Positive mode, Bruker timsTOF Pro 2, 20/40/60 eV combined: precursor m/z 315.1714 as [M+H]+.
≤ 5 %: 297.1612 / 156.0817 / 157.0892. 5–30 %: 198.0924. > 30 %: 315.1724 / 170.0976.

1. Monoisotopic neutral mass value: 314.1630
2. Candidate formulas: C18H22N2O3 (+3.4 ppm), C13H20F2N6O (-8.1 ppm), C15H23F5O (-8.9 ppm), C23H22O (-9.4 ppm); 36 CHNOPSFCl formulas within 10 ppm
3. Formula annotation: C18H22N2O3
4. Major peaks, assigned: 297.1612 C18H21N2O2+, 198.0924 C13H12NO+, 170.0976 C12H12N+, 156.0817 C11H10N+
5. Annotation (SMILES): Cc1nc2ccccc2c(C)c1CC(=O)N1CC(O)CC(O)C1
